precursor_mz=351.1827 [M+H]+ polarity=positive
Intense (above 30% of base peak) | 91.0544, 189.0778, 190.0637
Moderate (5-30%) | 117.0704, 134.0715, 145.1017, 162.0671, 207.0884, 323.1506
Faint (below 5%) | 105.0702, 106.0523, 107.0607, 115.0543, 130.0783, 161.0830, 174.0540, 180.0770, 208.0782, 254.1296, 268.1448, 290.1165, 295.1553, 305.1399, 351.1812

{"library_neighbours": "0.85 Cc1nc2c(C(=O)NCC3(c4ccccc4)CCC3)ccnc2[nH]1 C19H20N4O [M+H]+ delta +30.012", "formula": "C20H22N4O2", "groups": "amide, benzene ring, pyridine, pyrazole", "smiles": "c1(=O)[nH]n(C)c2nc(C)cc(C(=O)NCC3(c4ccccc4)CCC3)c12", "instrument": "Bruker timsTOF Pro 2", "collision_energy": "40 eV", "ccs": "186.0"}
